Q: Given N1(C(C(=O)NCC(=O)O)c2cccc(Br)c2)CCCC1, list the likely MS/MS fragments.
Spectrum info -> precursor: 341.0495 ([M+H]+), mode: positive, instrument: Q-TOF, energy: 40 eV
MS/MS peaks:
BEGIN PEAKS
145.0523; 90 C9H7NO+
168.9649; 128 C7H6Br+
191.0581; 69
195.9756; 86 C8H7BrN+
238.0229; 1000 C11H13BrN+
END PEAKS
Collision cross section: 171.9
